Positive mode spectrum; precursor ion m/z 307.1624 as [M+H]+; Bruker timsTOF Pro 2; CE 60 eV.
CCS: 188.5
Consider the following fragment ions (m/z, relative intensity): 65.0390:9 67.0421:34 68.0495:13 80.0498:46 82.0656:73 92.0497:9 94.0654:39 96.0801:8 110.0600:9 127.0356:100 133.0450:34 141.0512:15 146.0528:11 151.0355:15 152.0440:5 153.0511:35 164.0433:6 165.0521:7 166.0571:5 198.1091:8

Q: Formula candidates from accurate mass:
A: C17H20F2N2O (+2.5 ppm), C10H23N6O3P (-5.9 ppm), C12H23FN4O2S (+8.3 ppm); 24 CHNOPSFCl formulas within 10 ppm
Q: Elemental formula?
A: C17H20F2N2O
Q: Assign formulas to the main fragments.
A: 153.0511 C9H7F2+; 127.0356 C7H5F2+; 94.0654 C6H8N+; 82.0656 C5H8N+; 80.0498 C5H6N+
Q: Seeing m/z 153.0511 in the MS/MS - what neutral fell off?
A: C8H14N2O
Q: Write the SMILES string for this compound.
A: O=C(C1C2CNCC21)N1CCC(c2cccc(F)c2F)CC1
